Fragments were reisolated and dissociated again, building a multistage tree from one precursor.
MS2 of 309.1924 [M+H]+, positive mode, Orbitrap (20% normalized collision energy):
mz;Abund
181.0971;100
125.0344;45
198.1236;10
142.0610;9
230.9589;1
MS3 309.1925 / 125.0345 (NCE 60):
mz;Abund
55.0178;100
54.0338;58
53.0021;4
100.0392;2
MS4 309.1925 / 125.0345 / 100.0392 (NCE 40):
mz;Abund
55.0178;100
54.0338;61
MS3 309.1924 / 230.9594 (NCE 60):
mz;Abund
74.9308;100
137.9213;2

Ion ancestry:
C15H25N4O3+, minus C10H20N2O gives C5H5N2O2+
{"formula": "C15H24N4O3", "smiles": "CC(C)(C)n1cc(CNC(=O)NCC2CCC2)c(=O)[nH]c1=O"}
